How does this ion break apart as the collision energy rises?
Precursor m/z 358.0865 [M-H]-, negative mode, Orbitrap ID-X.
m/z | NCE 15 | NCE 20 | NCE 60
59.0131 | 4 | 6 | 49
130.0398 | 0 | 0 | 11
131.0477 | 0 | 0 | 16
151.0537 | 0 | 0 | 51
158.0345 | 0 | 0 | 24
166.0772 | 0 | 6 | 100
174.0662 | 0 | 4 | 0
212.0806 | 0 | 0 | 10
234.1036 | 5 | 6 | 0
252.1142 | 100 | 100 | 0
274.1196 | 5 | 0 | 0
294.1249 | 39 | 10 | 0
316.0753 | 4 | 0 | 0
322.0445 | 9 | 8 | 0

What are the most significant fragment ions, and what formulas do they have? 294.1249 C14H17FN3O3-; 252.1142 C12H15FN3O2-
What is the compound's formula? C14H18FN3O5S
Can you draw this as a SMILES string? CC(=O)OC(C)(C)C(=O)Nc1cc2c(cc1F)N(C)S(=O)(=O)N2C
